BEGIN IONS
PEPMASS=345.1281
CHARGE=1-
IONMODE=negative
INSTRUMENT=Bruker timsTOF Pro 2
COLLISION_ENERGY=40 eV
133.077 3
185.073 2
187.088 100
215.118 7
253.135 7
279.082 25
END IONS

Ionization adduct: [M-H]-. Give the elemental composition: C18H22N2O3S. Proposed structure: Cc1ccc(NC(=O)C2CC3C=CC2C3)cc1N1CCCS1(=O)=O.
